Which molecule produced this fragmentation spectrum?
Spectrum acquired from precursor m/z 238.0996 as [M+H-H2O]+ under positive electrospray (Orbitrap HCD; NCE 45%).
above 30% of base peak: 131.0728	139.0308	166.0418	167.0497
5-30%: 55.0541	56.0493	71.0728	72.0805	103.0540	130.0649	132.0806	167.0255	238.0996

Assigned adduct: [M+H-H2O]+. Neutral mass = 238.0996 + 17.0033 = 255.1029 Da.
Of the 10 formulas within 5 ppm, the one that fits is C13H18ClNO2 (+1.1 ppm, RDBE 5).
Explained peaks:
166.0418 C9H9ClN+, loss of C4H8O
139.0308 C8H8Cl+, loss of C5H9NO
132.0806 C9H10N+, loss of C4H7ClO
131.0728 C9H9N+, loss of C4H8ClO
103.0540 C8H7+, loss of C5H10ClNO
72.0805 C4H10N+, loss of C9H7ClO
71.0728 C4H9N+, loss of C9H8ClO
56.0493 C3H6N+, loss of C10H11ClO
55.0541 C4H7+, loss of C9H10ClNO
Give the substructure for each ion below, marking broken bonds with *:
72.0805 *CC(C)(C)N*
71.0728 *CC(C)(C)N*
56.0493 *NC(*)(C)C
55.0541 *CC(*)(C)C
Compound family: Carbonyl compounds
Answer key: hydroxybupropion (C13H18ClNO2); SMILES CC(NC(C)(C)CO)C(=O)c1cccc(Cl)c1
